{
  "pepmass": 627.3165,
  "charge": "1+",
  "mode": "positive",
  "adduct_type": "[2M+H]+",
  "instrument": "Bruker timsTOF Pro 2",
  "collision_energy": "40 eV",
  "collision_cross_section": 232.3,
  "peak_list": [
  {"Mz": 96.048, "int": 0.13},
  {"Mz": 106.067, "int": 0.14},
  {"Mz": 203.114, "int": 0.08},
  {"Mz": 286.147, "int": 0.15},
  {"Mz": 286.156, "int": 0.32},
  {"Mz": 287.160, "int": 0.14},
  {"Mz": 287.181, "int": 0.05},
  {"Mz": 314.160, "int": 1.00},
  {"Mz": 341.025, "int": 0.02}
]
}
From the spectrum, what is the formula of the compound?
C16H19N5O2
Present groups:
amide; lactam; benzene ring
Compound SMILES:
CN(C(=O)Cc1cnnn1C)C1CCN(c2ccccc2)C1=O
